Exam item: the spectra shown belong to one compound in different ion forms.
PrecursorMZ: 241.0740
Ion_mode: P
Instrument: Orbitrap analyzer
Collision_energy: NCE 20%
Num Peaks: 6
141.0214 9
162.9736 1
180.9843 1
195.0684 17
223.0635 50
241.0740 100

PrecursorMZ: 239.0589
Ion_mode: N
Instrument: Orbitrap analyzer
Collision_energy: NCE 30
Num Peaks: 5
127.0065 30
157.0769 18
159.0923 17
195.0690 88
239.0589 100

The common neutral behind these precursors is 240.0667 from 241.0740 as [M+H]+, 240.0662 from 239.0589 as [M-H]-.
Question: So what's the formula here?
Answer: C11H13ClN2O2
Question: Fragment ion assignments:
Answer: from the [M-H]- precursor, 195.0690 C10H12ClN2-; 159.0923 C10H11N2-; 157.0769 C10H9N2-; 127.0065 C5H4ClN2-
Question: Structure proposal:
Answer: c1(N2CCC(C(=O)O)CC2)ccc(Cl)cn1
